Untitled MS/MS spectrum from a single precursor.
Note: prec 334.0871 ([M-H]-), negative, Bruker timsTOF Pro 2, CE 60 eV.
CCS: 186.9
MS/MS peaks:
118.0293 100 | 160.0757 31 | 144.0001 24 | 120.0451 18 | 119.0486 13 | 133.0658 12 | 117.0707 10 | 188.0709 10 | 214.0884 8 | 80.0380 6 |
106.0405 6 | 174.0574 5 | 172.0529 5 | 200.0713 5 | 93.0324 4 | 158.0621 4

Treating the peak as [M-H]- leaves a neutral of 334.0871 + 1.0073 = 335.0944 Da.
The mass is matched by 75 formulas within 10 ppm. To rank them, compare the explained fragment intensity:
C13H11F2N7O2 +0.4 ppm, 100%
C15H17N3O4S +1.2 ppm, 100%
C8H14F5N7S -2.3 ppm, 100%
C10H12F3N7O3 -3.0 ppm, 100%
Fragment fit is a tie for C15H17N3O4S and C13H11F2N7O2. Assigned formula C15H17N3O4S (+1.2 ppm, RDBE 9).
Top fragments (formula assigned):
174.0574 C10H8NO2-, loss of C5H8N2O2S
160.0757 C10H10NO-, loss of C5H6N2O3S
158.0621 C10H8NO-, loss of C5H8N2O3S
144.0001 C4H4N2O2S-, loss of C11H12NO2
133.0658 C9H9O-, loss of C6H7N3O3S
119.0486 C8H7O-, loss of C7H9N3O3S
117.0707 C9H9-, loss of C6H7N3O4S
80.0380 C4H4N2-, loss of C11H12NO4S
The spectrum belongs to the C15H17N3O4S compound Cc1[nH]ncc1S(=O)(=O)N1CC(C(=O)O)C(c2ccccc2)C1.
